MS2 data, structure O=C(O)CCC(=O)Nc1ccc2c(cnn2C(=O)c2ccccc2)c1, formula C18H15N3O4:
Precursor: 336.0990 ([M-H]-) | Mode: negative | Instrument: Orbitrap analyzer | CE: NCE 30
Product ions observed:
dominant (> 30 %): 99.0078 [C4H3O3-], 236.0811 [C14H10N3O-]
intermediate (5–30 %): 55.0182 [C3H3O-], 131.0478 [C7H5N3-], 292.1071 [C17H14N3O2-], 318.0862 [C18H12N3O3-]
minor (≤ 5 %): 187.0735, 290.0916 [C17H12N3O2-]
